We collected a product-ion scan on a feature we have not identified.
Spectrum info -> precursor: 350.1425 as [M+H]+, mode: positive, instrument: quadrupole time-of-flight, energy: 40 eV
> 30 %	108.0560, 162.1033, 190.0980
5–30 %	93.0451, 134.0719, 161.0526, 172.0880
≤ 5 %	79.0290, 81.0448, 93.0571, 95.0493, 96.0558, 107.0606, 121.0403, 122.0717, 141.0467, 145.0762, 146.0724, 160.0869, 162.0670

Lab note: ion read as [M+H]+, so M = 350.1425 - 1.0073 = 349.1352 Da.
With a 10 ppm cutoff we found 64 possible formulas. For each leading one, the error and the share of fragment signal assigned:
C16H17F2N5O2 +0.6 ppm, 100%
C13H18F3N5O3 -2.7 ppm, 100%
C11H18ClF2N9 +3.0 ppm, 100%
Equal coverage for C16H17F2N5O2 and C13H18F3N5O3 in the MS/MS; the formula we report is C16H17F2N5O2 (+0.6 ppm, RDBE 10).
Diagnostic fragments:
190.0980 C10H12N3O+, loss of C6H6F2N2O
161.0526 C6H7F2N2O+, loss of C10H11N3O
160.0869 C9H10N3+, loss of C7H8F2N2O2
108.0560 C5H6N3+, loss of C11H12F2N2O2
96.0558 C4H6N3+, loss of C12H12F2N2O2
93.0451 C5H5N2+, loss of C11H13F2N3O2
Rough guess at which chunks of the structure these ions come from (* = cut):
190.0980 *C(=O)C1CCN(c2cnccn2)CC1
161.0526 *Nc1ncccc1OC(F)F
160.0869 *C1CCN(c2cnccn2)CC1
96.0558 *N(*)c1cnccn1
Formula C16H17F2N5O2 - structure O=C(Nc1ncccc1OC(F)F)C1CCN(c2cnccn2)CC1.
